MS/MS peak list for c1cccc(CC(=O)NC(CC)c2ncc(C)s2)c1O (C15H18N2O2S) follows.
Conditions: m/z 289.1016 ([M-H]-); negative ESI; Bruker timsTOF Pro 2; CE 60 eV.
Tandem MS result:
77.0403; 45 / 79.0554; 27 /
81.9761; 29 / 92.0261; 21 /
105.0329; 20 / 106.0428; 297 /
107.0506; 1000 / 133.0293; 177
